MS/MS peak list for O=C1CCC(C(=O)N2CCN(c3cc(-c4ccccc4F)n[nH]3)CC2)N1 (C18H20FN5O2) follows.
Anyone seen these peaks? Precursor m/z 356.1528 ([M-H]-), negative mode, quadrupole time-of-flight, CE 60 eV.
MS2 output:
[82.030, 12%] "C4H4NO-"|[95.031, 8%] "C6H4F-"|[109.041, 7%] "C5H5N2O-"|[141.045, 4%] "C9H5N2-"|[152.051, 3%]|[153.066, 3%] "C7H9N2O2-"|[156.056, 3%] "C9H6N3-"|[161.052, 5%] "C9H6FN2-"|[175.056, 14%]|[176.063, 100%] "C9H7FN3-"|[186.047, 16%] "C10H5FN3-"|[188.062, 30%] "C10H7FN3-"|[200.063, 4%] "C11H7FN3-"|[201.069, 4%]|[202.042, 8%]|[202.079, 76%] "C11H9FN3-"
CCS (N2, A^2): 192.7
